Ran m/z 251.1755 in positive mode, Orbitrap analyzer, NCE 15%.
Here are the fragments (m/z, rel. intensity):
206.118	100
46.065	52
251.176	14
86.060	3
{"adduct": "[M+H]+", "neutral_mass": "250.1681", "candidate_formulas": "C14H22N2O2 (+0.4 ppm), C7H22N8S (-2.4 ppm), C9H23ClN6 (+3.8 ppm), C11H23FN2O3 (-4.2 ppm)", "formula": "C14H22N2O2", "fragments": "206.118 C12H16NO2+, 86.060 C4H8NO+, 46.065 C2H8N+", "neutral_losses": "C2H7N (dimethylamine or ethylamine) to 206.118", "class": "Phenoxy compounds", "smiles": "CCN(C)C(=O)Oc1cccc(C(C)N(C)C)c1", "name": "rivastigmine"}
